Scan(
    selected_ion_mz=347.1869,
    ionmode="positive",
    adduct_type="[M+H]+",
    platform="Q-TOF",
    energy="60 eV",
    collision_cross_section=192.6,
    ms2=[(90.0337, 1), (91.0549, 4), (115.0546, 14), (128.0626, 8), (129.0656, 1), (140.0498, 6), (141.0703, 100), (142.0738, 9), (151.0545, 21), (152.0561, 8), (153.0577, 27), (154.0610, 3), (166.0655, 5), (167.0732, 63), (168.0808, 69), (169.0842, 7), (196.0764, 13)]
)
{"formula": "C21H22N4O", "precursor_ion": "C21H23N4O+", "fragments": "196.0764 C13H10NO+; 168.0808 C12H10N+; 167.0732 C12H9N+; 166.0655 C12H8N+; 153.0577 C11H7N+; 151.0545 C12H7+", "smiles": "Cc1nc(-c2ccccc2)ccc1C(=O)N1CCCC(n2ccnc2)C1"}
